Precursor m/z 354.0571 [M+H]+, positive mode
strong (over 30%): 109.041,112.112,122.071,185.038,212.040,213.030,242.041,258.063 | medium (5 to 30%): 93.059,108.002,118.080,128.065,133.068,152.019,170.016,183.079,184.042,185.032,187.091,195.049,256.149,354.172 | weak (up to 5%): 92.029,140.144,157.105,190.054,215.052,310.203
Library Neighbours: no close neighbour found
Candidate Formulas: C17H11F4NOS (+0.2 ppm), C16H16ClNO4S (+2.7 ppm), C9H21ClNO7PS (+9.4 ppm); 120 CHNOPSFCl formulas within 10 ppm
Formula: C16H16ClNO4S
Fragments: 184.042 C8H10NO2S+, 108.002 C6H4S+
Name: methyl 2-(3-chloro-4-methoxyphenyl)-2-[2-(thiophen-3-yl)acetamido]acetate
Smiles: COC(=O)C(NC(=O)Cc1ccsc1)c1ccc(OC)c(Cl)c1
Instrument: Bruker timsTOF Pro 2
Collision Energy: stepped 20/40/60 eV
Ccs: 258.6
